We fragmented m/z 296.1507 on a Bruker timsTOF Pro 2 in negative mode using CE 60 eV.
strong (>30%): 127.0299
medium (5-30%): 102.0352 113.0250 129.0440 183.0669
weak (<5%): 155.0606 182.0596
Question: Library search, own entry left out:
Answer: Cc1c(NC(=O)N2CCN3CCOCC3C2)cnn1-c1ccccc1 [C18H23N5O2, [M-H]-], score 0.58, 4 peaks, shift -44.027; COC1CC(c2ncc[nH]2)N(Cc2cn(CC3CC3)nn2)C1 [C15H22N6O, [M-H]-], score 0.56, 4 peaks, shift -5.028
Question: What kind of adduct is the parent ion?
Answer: [M-H]-
Question: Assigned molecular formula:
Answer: C16H19N5O
Question: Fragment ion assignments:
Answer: 183.0669 C10H7N4-; 155.0606 C10H7N2-; 102.0352 C7H4N-
Question: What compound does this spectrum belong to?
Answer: 2-[3-(3-cyanophenyl)-5-methyl-4H-1,2,4-triazol-4-yl]-N-(2-methylpropyl)acetamide
Question: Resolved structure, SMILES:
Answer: Cc1nnc(-c2cccc(C#N)c2)n1CC(=O)NCC(C)C
